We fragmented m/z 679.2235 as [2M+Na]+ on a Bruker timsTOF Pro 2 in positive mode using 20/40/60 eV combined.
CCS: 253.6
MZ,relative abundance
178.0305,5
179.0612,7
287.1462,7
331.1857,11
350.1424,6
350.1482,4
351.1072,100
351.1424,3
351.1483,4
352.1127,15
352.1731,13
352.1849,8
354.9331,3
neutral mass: 328.1169
formula: C14H18F2N4OS
groups: amide, primary amine, thiazole
smiles: Cc1nc(-c2cc(C(=O)NC(CCN)C(F)F)n(C)c2)cs1
